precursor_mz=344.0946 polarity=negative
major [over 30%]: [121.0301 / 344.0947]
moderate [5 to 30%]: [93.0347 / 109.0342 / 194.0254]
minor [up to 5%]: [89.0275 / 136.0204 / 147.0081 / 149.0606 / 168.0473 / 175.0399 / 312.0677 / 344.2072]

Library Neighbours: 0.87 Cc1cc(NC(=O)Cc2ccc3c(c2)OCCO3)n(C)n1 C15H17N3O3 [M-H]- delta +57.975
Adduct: [M-H]-
Formula: C18H16FNO5
Fragments: 194.0254 C9H5FNO3-; 109.0342 C6H4FN-; 93.0347 C6H5O-
Rdbe: 11
Smiles: COC(=O)c1cc(NC(=O)Cc2ccc3c(c2)OCCO3)ccc1F
Name: methyl 5-[2-(2,3-dihydro-1,4-benzodioxin-6-yl)acetamido]-2-fluorobenzoate
Instrument: Bruker timsTOF Pro 2
Collision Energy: 20/40/60 eV combined
Ccs: 188.7
